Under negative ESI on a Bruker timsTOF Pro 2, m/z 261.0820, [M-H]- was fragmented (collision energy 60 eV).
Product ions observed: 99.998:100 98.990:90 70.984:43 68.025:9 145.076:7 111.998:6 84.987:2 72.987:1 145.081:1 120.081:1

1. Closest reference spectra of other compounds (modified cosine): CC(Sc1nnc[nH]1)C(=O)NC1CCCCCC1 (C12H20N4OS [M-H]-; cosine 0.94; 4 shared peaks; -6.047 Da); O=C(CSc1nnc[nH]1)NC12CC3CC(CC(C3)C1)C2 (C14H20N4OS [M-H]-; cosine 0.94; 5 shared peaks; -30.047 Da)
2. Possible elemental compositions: C7H17F2N2O4P (-0.5 ppm), C12H14N4OS (+1.7 ppm), C7H9F3N8 (-3.6 ppm); 23 CHNOPSFCl formulas within 10 ppm
3. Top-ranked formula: C12H14N4OS
4. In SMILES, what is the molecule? Cc1ccc(C)c(NC(=O)CSc2nnc[nH]2)c1
5. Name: N-(2,5-dimethylphenyl)-2-(4H-1,2,4-triazol-3-ylsulfanyl)acetamide
